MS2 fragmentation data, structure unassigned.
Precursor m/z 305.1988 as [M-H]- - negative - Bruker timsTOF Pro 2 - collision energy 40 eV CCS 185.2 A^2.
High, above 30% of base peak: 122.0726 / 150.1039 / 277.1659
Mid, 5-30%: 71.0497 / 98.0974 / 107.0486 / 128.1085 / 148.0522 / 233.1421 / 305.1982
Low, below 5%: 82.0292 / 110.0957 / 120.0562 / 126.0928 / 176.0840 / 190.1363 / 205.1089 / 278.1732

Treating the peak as [M-H]- leaves a neutral of 305.1988 + 1.0073 = 306.2061 Da.
Mass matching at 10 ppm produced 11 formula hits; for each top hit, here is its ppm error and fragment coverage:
C16H26N4O2 +1.6 ppm, 100%
C14H31N2O3P -3.8 ppm, 94%
C15H31ClN2O2 -4.3 ppm, 93%
Selected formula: C16H26N4O2 (error +1.6 ppm, RDBE 6).
Sub-formulas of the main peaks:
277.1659 C14H21N4O2-, loss of ethylene (C2H4)
150.1039 C8H12N3-, loss of C8H13NO2
148.0522 C7H6N3O-, loss of C9H19NO
128.1085 C7H14NO-, loss of C9H11N3O
122.0726 C6H8N3-, loss of C10H17NO2
107.0486 C7H7O-, loss of C9H18N4O
98.0974 C6H12N-, loss of C10H13N3O2
Which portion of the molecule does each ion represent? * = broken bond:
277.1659 *C1(C)CN(C(=O)Nc2cc(C3CCC3)nn2C)CCO1
150.1039 *Nc1cc(C2CCC2)nn1C
128.1085 *N1CCOC(C)(CC)C1
Answer: N-(3-cyclobutyl-1-methyl-1H-pyrazol-5-yl)-2-ethyl-2-methylmorpholine-4-carboxamide; C16H26N4O2; CCC1(C)CN(C(=O)Nc2cc(C3CCC3)nn2C)CCO1
Other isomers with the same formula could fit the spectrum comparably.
